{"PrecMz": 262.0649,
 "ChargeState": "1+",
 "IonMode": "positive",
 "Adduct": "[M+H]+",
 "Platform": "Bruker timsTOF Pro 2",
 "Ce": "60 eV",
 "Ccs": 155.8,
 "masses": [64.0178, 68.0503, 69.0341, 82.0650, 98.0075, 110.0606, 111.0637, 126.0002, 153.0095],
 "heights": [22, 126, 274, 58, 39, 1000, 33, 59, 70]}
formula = C12H11N3O2S
precursor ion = C12H12N3O2S+
fragments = 110.0606 C6H8NO+, 82.0650 C5H8N+, 68.0503 C4H6N+
groups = thiophene, pyrimidine
smiles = Cc1nc(Cn2cnc3ccsc3c2=O)oc1C
